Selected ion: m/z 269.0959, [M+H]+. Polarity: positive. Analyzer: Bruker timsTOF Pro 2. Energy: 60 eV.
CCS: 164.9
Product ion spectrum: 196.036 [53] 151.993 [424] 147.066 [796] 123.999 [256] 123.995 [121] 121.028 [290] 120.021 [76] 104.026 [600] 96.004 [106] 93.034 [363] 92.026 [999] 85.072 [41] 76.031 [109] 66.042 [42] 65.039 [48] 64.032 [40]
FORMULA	C12H16N2O3S
SMILES	CC(=O)NCCNC(=O)c1ccc(S(C)=O)cc1
NAME	N-{2-[(4-methanesulfinylphenyl)formamido]ethyl}acetamide
